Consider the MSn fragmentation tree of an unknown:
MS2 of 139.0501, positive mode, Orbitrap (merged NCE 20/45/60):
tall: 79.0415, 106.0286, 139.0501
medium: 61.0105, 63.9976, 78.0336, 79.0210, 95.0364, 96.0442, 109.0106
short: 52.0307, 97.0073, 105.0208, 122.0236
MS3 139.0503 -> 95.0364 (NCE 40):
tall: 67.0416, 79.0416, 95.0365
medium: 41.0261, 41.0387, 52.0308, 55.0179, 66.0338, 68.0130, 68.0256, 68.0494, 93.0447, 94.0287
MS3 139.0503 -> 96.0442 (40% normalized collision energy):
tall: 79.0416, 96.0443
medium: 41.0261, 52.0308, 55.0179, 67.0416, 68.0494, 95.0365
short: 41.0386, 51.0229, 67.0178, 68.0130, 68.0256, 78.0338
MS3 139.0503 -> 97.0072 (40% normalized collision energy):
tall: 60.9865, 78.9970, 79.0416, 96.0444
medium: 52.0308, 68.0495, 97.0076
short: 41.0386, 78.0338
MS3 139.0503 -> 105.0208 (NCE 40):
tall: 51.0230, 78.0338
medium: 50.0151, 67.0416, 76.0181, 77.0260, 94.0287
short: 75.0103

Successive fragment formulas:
C6H7N2O2+ -(CH2NO)-> C5H5NO+
C6H7N2O2+ -(CHNO)-> C5H6NO+
C6H7N2O2+ -(H4NO)-> C6H3NO+
Q: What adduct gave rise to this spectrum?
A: [M+H]+
Q: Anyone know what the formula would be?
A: C6H6N2O2
Q: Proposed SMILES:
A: NC(=O)c1ccc[n+]([O-])c1
Q: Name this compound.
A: Nicotinamide N-oxide
